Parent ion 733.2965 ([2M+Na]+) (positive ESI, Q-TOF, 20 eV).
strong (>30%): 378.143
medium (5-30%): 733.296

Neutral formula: C19H21N3O4
Annotate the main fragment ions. 378.143 C19H21N3NaO4+
